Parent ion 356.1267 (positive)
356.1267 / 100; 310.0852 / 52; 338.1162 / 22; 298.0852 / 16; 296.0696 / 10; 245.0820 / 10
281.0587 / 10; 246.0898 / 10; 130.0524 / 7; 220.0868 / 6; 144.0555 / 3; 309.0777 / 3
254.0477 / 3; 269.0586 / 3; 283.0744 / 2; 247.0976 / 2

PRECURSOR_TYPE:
[M+H]+
Neutral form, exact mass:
355.1200
Composition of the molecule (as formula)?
C18H18ClN5O
Give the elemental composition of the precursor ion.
C18H19ClN5O+
Main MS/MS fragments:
338.1162 C18H17ClN5+, 310.0852 C16H13ClN5+, 298.0852 C15H13ClN5+, 296.0696 C15H11ClN5+, 281.0587 C15H10ClN4+, 245.0820 C15H9N4+
Assigned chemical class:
Benzene and substituted derivatives / Aniline and substituted anilines
Structure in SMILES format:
OCCCNc1cc(-c2ccnc(Nc3cccc(Cl)c3)n2)ccn1
Instrument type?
Orbitrap ID-X, MSn scans merged into one pseudo-MS2
Which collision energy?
NCE 20/40/45/60 merged
